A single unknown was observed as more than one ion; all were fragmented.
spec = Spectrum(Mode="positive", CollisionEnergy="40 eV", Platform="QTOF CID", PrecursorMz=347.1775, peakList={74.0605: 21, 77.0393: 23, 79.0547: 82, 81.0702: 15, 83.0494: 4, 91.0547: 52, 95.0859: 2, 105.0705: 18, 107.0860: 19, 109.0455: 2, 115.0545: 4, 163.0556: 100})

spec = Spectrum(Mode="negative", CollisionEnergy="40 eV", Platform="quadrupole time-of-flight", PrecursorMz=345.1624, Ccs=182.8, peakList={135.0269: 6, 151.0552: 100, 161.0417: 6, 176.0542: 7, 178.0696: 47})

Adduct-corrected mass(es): 346.1702 from 347.1775 as [M+H]+; 346.1697 from 345.1624 as [M-H]-.
Q: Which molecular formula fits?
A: C19H23FN2O3
Q: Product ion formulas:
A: from the [M+H]+ precursor, 163.0556 C10H8FO+, 107.0860 C8H11+, 91.0547 C7H7+, 79.0547 C6H7+, 74.0605 C3H8NO+
Q: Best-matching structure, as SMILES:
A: Cc1c(CNC(=O)NC2CCOC(C3CC3)C2)oc2ccc(F)cc12
